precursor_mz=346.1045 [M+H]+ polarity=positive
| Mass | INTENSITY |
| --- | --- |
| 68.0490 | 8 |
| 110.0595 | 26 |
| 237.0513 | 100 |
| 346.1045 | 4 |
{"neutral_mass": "345.0970", "formula": "C17H19N3OS2", "fragments": "237.0513 C11H13N2S2+, 110.0595 C6H8NO+, 68.0490 C4H6N+", "rdbe": "10", "smiles": "Cc1noc(C)c1CSc1ncnc2sc3c(c12)CCCCC3", "instrument": "Orbitrap ID-X", "collision_energy": "NCE 30"}
